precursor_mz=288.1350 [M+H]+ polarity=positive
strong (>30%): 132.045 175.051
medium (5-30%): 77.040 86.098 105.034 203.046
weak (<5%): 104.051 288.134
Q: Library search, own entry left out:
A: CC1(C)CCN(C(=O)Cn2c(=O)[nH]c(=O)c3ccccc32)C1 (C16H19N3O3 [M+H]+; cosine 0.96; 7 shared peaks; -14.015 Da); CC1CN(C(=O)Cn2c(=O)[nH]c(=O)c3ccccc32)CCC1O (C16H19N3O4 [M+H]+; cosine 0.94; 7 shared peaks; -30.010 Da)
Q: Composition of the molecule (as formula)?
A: C15H17N3O3
Q: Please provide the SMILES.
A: CC1CCN(C(=O)Cn2c(=O)[nH]c(=O)c3ccccc32)C1
Q: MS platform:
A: Bruker timsTOF Pro 2
Q: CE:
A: stepped 20/40/60 eV
Q: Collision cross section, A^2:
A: 165.2
